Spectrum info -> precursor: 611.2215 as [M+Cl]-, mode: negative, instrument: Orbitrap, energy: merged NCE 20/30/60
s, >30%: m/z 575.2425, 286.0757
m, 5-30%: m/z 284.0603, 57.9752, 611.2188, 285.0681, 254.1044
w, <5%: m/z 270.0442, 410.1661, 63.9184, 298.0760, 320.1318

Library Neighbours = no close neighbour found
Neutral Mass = 576.2519
Candidate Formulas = C21H38FN10O4PS (+0.2 ppm), C30H36N6O4S (+0.4 ppm), C21H39ClF6N4O5 (+1.4 ppm), C19H37F4N10O2PS (+4.4 ppm); 247 CHNOPSFCl formulas within 5 ppm
Formula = C30H36N6O4S
Neutral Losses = ClH (hydrogen chloride) to 575.2425
Rdbe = 16
Smiles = CCOC(=O)c1cccc(NC(=O)CCCCCCCSc2nnc(Cc3nn(C)c(=O)c4ccccc34)n2C)c1
Name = IL-15-IN-1
